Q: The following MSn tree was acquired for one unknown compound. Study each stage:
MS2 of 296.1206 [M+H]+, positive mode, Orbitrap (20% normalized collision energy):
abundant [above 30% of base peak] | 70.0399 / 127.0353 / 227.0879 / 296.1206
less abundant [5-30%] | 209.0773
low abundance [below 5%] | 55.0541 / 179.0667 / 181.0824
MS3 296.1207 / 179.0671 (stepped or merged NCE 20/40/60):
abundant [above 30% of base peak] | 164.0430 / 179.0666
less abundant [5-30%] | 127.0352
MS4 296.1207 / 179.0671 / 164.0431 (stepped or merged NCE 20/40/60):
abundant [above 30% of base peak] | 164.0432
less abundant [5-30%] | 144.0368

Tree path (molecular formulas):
C14H16F2N3O2+, minus C3H7N3O2 gives C11H9F2+, minus CH3 gives C10H6F2+
What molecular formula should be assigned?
C14H15F2N3O2
Compound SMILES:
OCC1COC(Cn2cncn2)(c2ccc(F)cc2F)C1
